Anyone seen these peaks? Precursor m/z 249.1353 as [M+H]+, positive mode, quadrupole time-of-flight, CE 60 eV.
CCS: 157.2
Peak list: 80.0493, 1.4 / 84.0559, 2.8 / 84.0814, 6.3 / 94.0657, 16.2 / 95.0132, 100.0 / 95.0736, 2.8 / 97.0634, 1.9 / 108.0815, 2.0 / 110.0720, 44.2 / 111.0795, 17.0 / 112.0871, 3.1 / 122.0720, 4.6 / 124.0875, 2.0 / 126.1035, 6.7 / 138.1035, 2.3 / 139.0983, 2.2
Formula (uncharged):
C12H16N4O2
What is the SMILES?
CC(C)c1nnc(CNC(=O)c2ccco2)n1C
